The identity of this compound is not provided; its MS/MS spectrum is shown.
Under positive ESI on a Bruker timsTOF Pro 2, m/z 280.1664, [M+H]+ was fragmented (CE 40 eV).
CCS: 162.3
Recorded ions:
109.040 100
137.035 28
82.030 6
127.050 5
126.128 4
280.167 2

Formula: C14H21N3O3
Groups: amide, alcohol, methoxy, pyrrolidine, pyrimidine
Name: [1-(5-methoxypyrimidine-2-carbonyl)-3-propylpyrrolidin-3-yl]methanol
Smiles: CCCC1(CO)CCN(C(=O)c2ncc(OC)cn2)C1
